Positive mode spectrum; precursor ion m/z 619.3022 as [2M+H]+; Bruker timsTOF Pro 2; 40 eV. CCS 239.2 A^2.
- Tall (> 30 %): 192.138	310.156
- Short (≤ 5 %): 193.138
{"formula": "C18H19N3O2", "smiles": "COc1ccc2c(c1)C(C)CN(C(=O)c1cc(C#N)c[nH]1)CC2", "name": "5-(8-methoxy-1-methyl-2,3,4,5-tetrahydro-1H-3-benzazepine-3-carbonyl)-1H-pyrrole-3-carbonitrile"}
